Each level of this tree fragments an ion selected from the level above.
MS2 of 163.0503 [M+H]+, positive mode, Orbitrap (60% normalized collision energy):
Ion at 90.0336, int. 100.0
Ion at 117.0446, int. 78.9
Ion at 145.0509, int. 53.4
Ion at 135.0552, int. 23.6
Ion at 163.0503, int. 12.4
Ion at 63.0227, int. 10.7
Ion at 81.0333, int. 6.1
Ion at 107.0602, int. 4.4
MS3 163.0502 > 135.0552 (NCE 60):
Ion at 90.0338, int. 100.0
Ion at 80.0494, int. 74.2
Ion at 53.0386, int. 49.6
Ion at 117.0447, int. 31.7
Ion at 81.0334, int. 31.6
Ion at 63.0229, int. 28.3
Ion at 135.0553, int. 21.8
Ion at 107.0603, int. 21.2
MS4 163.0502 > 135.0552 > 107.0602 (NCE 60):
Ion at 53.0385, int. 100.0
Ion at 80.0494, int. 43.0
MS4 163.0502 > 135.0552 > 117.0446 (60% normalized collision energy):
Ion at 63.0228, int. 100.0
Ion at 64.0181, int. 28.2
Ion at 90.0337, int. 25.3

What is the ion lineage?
C8H7N2O2+ -(CO)-> C7H7N2O+ -(CO)-> C6H7N2+
C8H7N2O2+ -(CO)-> C7H7N2O+ -(H2O)-> C7H5N2+
Question: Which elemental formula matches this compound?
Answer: C8H6N2O2
Question: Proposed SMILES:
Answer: O=C(O)c1cccc2[nH]cnc12
